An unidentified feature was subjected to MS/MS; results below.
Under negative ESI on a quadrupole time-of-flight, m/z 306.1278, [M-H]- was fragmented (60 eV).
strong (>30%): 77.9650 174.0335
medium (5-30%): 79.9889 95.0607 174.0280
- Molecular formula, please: C15H21N3O2S
- Annotation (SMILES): Cc1cccc(C(C)NS(=O)(=O)c2c(C)cnn2C)c1C
